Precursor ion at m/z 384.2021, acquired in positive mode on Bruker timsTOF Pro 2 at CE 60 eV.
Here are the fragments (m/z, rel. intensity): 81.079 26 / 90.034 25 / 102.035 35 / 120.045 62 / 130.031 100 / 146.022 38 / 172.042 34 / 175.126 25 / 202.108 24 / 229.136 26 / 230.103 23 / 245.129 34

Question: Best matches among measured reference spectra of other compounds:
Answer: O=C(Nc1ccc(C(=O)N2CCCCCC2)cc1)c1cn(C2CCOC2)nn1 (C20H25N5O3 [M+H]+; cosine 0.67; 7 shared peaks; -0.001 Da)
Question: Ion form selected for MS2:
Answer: [M+NH4]+
Question: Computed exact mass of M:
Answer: 366.1667
Question: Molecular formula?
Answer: C18H21F3N4O
Question: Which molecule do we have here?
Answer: N,N-dimethyl-4-{3-[5-(trifluoromethyl)-1H-imidazol-2-yl]piperidine-1-carbonyl}aniline
Question: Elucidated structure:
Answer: CN(C)c1ccc(C(=O)N2CCCC(c3ncc(C(F)(F)F)[nH]3)C2)cc1
